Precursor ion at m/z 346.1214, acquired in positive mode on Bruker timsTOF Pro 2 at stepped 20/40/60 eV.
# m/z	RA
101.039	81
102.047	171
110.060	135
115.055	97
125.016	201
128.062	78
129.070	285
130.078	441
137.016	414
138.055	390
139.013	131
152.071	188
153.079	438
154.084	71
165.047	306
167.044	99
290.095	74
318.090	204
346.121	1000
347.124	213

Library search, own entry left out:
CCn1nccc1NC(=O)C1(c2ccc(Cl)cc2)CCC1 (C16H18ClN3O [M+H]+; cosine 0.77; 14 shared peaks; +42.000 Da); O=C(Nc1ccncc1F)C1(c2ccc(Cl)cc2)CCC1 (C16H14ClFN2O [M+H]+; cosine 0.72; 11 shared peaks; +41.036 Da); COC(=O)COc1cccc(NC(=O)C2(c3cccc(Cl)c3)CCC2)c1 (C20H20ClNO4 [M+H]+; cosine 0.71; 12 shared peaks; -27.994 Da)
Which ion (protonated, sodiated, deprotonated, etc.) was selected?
[M+H]+
Formulas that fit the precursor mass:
C19H20ClNO3 (+2.8 ppm), C12H14F3N7O2 (-5.7 ppm), C11H21F2N3O5S (-8.3 ppm); 76 CHNOPSFCl formulas within 10 ppm
Q: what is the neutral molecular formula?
C19H20ClNO3
What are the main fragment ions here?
153.079 C8H11NO2+, 137.016 C8H6Cl+, 130.078 C10H10+
Anything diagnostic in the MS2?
125.016 = chlorobenzyl
SMILES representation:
COc1ccc(NC(=O)C2(c3cccc(Cl)c3)CCC2)cc1OC
Which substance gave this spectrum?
1-(3-chlorophenyl)-N-(3,4-dimethoxyphenyl)cyclobutane-1-carboxamide
